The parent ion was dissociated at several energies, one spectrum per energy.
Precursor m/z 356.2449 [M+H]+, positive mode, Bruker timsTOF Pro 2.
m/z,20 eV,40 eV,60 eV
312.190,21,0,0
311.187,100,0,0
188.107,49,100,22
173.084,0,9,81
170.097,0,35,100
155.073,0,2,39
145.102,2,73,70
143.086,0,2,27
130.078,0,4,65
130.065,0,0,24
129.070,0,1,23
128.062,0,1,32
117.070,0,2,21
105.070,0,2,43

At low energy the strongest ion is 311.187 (C18H23N4O+), but at high energy 170.097 (C12H12N+) outgrows it.
Q: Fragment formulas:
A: 311.187 C18H23N4O+; 188.107 C12H14NO+; 173.084 C9H9N4+; 170.097 C12H12N+; 155.073 C11H9N+; 145.102 C11H13+; 143.086 C11H11+; 130.078 C10H10+
Q: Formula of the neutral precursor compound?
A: C20H29N5O
Q: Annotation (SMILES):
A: c1(C)cc(C)c2c(c1)CN(C(=O)NCC(c1cnn(C)c1)N(C)C)CC2
